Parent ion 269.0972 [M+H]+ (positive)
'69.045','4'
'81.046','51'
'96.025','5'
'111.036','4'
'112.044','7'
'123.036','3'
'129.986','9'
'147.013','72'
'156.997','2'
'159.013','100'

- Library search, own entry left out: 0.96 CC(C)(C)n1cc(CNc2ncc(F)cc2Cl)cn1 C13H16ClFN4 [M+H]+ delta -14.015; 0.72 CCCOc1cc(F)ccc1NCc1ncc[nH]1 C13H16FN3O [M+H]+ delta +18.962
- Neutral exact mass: 268.0891
- Candidate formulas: C10H13FN6S (-2.7 ppm), C12H14ClFN4 (+3.1 ppm), C10H18FO5P (+8.7 ppm), C9H18ClFN4S (-9.5 ppm); 30 CHNOPSFCl formulas within 10 ppm
- So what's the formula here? C12H14ClFN4
- Main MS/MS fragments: 159.013 C6H5ClFN2+, 147.013 C5H5ClFN2+, 81.046 C4H5N2+
- Unsaturation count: 7
- Compound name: 3-chloro-5-fluoro-N-{[1-(propan-2-yl)-1H-pyrazol-4-yl]methyl}pyridin-2-amine
- Resolved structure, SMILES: CC(C)n1cc(CNc2ncc(F)cc2Cl)cn1
- MS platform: Bruker timsTOF Pro 2
- Which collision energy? 40 eV
- CCS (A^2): 162.6
